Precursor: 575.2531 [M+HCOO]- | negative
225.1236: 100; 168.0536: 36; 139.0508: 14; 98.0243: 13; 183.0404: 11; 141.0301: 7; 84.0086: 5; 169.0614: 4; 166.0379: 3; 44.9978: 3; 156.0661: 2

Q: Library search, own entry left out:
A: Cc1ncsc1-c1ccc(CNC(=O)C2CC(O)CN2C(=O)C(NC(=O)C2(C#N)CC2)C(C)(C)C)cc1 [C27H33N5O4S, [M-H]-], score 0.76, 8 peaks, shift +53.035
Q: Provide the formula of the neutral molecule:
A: C27H38N4O5S
Q: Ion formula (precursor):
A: C28H39N4O7S-
Q: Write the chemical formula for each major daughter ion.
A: 225.1236 C11H17N2O3-, 168.0536 C7H8N2O3-, 139.0508 C6H7N2O2-
Q: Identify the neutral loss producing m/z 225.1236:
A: C17H22N2O4S
Q: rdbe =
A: 11
Q: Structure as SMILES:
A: C(NC(=O)C1CC(O)CN1C(=O)C(NC(=O)OC(C)(C)C)C(C)(C)C)c1ccc(-c2scnc2C)cc1
Q: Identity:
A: (S,R,S)-AHPC-Boc
Q: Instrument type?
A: Orbitrap ID-X
Q: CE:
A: 60% (normalized)
